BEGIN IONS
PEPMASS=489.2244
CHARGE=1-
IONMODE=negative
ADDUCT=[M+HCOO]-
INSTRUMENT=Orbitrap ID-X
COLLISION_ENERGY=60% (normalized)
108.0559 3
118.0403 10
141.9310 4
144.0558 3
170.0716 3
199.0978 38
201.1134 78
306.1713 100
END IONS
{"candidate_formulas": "C20H36F4N2S2 (+1.3 ppm), C27H37ClOS (+1.9 ppm), C25H28N6O2 (-2.6 ppm), C14H34Cl2N10O2 (+4.2 ppm); 65 CHNOPSFCl formulas within 5 ppm", "formula": "C25H28N6O2", "fragments": "118.0403 C6H4N3-", "class": "Piperidines", "groups": "amide; benzene ring; pyridine; piperidine", "smiles": "C1N(C(=O)Cc2c(C)noc2C)CCCC12Nc1cccnc1N=C2NCc1ccccc1"}
